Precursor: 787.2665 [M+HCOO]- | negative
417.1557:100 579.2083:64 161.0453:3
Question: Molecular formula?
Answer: C34H46O18
Question: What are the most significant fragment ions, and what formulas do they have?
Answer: 579.2083 C28H35O13-; 417.1557 C22H25O8-; 161.0453 C6H9O5-
Question: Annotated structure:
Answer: COc1cc(C2OCC3C(c4cc(OC)c(OC5OC(CO)C(O)C(O)C5O)c(OC)c4)OCC23)cc(OC)c1OC1OC(CO)C(O)C(O)C1O
Question: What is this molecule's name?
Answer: Liriodendrin
Question: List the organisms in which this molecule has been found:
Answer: Eleutherococcus senticosus, Viscum album and others
Question: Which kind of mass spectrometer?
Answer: Orbitrap ID-X
Question: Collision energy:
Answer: NCE 15%
